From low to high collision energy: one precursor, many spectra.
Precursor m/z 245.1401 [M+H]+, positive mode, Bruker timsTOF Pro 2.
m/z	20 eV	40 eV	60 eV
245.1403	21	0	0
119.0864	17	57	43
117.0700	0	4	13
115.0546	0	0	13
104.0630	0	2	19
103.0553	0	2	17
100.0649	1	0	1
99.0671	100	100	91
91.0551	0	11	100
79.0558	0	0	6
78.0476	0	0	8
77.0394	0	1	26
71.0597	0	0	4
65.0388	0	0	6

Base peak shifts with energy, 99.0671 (C3H7N4+) first, then 91.0551 (C7H7+) at the top of the ramp.
- Fragment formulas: 119.0864 C9H11+; 117.0700 C9H9+; 115.0546 C9H7+; 104.0630 C8H8+; 103.0553 C8H7+; 99.0671 C3H7N4+; 91.0551 C7H7+; 77.0394 C6H5+
- Composition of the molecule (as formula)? C13H16N4O
- Structure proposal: Cc1ccc(C)c(CC(=O)Nc2nncn2C)c1
